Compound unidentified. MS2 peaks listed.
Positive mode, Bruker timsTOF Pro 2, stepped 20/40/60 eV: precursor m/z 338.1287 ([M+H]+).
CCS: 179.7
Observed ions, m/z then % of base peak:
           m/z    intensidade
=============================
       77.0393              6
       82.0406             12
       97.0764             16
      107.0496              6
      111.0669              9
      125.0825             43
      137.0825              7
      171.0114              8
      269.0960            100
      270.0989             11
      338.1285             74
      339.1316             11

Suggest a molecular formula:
C14H19N5O3S
Which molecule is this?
1-(4-methoxybenzenesulfonyl)-4-[(1H-1,2,4-triazol-3-yl)methyl]piperazine
SMILES:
O=S(=O)(c1ccc(OC)cc1)N1CCN(Cc2nc[nH]n2)CC1
